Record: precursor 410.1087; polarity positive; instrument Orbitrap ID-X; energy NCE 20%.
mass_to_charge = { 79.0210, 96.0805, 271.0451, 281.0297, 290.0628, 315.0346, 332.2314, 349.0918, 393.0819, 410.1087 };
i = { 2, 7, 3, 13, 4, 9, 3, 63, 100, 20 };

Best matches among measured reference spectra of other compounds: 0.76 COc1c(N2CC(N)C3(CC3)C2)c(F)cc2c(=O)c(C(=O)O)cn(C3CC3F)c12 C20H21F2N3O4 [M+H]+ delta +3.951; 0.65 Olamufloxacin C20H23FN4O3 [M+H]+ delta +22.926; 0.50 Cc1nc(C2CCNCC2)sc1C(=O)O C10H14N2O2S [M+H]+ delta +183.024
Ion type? [M+H]+
Formula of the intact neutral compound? C19H18ClF2N3O3
Determine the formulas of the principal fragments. 393.0819 C19H16ClF2N2O3+; 349.0918 C18H16ClF2N2O+; 315.0346 C13H10ClF2N2O3+; 281.0297 C13H8ClF2N2O+; 96.0805 C6H10N+
How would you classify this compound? Quinolines and derivatives / Quinoline carboxylic acids
Which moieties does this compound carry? carboxylic acid; primary amine; aniline nitrogen; benzene ring; pyridine; pyrrolidine; aryl fluoride
Candidate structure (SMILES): c1c(F)c(N2CC(N)C3(CC3)C2)c(Cl)c2c1c(=O)c(C(=O)O)cn2C1CC1F
Identify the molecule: Sitafloxacin
